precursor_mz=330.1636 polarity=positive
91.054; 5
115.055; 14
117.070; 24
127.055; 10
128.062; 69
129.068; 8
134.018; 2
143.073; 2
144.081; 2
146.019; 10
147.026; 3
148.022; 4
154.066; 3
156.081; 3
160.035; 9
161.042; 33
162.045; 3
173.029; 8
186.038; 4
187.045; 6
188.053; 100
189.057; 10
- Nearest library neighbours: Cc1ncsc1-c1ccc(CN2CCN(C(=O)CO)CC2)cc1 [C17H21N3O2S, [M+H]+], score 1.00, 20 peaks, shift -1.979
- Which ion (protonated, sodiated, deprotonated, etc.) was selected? [M+H]+
- What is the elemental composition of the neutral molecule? C18H23N3OS
- Which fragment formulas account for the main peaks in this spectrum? 188.053 C11H10NS+; 187.045 C11H9NS+; 173.029 C10H7NS+; 117.070 C9H9+; 115.055 C9H7+
- What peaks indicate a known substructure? 91.054 = benzyl/tropylium
- Common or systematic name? 4-{[4-(4-methyl-1,3-thiazol-5-yl)phenyl]methyl}-3-(propan-2-yl)piperazin-2-one
- SMILES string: Cc1ncsc1-c1ccc(CN2CCNC(=O)C2C(C)C)cc1
- Which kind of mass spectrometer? Bruker timsTOF Pro 2
- Which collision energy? 60 eV
- Collision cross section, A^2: 186.0
